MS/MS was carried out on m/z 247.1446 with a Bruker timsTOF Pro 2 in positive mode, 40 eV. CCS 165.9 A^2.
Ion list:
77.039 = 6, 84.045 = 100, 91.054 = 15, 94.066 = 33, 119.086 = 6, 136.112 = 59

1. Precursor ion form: [M+H]+
2. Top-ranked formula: C14H18N2O2
3. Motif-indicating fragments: 91.054 = benzyl/tropylium, 77.039 = phenyl
4. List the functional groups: amide; lactam; benzene ring
5. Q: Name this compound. 5-oxo-N-[3-(propan-2-yl)phenyl]pyrrolidine-2-carboxamide
6. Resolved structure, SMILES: CC(C)c1cccc(NC(=O)C2CCC(=O)N2)c1
